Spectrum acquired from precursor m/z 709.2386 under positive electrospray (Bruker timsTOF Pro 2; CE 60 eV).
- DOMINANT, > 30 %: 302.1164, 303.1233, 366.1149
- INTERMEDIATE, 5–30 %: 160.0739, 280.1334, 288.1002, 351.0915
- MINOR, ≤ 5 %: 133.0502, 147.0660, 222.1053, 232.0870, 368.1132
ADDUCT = [2M+Na]+
FORMULA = C19H21NO3S
GROUPS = amide; benzene ring; furan
SMILES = Cc1c(C(=O)N(C)C(C)CS(C)=O)oc2c1ccc1ccccc12
